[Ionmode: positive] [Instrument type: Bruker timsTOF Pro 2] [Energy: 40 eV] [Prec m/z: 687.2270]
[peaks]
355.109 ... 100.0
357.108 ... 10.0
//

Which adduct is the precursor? [2M+Na]+
Neutral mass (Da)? 332.1195
Molecular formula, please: C17H20N2O3S
Precursor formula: C34H40N4NaO6S2+
